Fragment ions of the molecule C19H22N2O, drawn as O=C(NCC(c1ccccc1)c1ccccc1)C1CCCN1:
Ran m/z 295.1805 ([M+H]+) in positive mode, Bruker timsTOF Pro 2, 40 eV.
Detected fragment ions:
{"mz_values": [70.0651, 103.0544, 165.0552, 165.0704, 166.0777, 179.0860, 181.1018],
 "intensity_values": [1000, 101, 23, 51, 150, 36, 307],
 "label": ["C4H8N+", "C8H7+", "", "C13H9+", "C13H10+", "C14H11+", "C14H13+"]}
